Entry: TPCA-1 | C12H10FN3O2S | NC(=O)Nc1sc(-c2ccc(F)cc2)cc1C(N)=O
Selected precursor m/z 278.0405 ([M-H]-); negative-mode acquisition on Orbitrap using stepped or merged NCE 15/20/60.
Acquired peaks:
strong (>30%): 192.0287 [C10H7FNS-] 201.0467 235.0341 [C11H8FN2OS-]
medium (5-30%): 278.0399 [C12H9FN3O2S-]
weak (<5%): 41.9983 [CNO-]
